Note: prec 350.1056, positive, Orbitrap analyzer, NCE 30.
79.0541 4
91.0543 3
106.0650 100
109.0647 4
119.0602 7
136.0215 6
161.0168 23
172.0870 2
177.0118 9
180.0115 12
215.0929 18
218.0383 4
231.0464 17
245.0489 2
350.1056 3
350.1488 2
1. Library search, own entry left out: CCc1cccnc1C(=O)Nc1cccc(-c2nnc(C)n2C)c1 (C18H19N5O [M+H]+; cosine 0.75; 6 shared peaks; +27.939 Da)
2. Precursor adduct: [M+H]+
3. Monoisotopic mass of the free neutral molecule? 349.0997
4. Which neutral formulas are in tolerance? C20H16ClN3O (+0.4 ppm), C18H12FN5O2 (+2.4 ppm), C12H19F4NO4S (+3.5 ppm), C18H15N5OS (-4.0 ppm), C15H16ClF4N3 (+4.1 ppm); 45 CHNOPSFCl formulas within 5 ppm
5. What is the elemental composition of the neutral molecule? C18H15N5OS
6. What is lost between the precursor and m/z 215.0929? C7H5NS
7. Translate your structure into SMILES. CC(=O)c1nnc(-c2nc3ccccc3s2)n1Nc1ccc(C)cc1
